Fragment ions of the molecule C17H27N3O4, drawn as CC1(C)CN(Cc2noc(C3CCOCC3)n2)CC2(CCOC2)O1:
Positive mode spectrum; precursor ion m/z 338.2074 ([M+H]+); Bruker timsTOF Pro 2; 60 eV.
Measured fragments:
{"peaks": {"98.098": [100, "C6H12N+"], "84.082": [37, "C5H10N+"], "184.135": [21, "C10H18NO2+"], "100.113": [16, "C6H14N+"], "128.108": [11, "C7H14NO+"], "86.098": [9, "C5H12N+"], "96.082": [9, "C6H10N+"], "85.090": [6, "C5H11N+"], "83.050": [5, "C5H7O+"], "82.067": [5, "C5H8N+"], "81.035": [4, "C5H5O+"], "85.030": [3, "C4H5O2+"]}}
CCS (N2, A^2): 183.8
